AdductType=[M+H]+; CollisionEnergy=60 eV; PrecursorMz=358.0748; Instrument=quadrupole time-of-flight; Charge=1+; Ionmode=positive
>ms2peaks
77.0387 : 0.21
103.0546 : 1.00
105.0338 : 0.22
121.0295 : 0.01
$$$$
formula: C18H15NO5S
precursor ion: C18H16NO5S+
fragments: 105.0338 C7H5O+; 77.0387 C6H5+
diagnostic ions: 105.0338 = benzoyl, 77.0387 = phenyl
smiles: CS(=O)(=O)c1ccc(C(=O)OCc2ncc(-c3ccccc3)o2)cc1
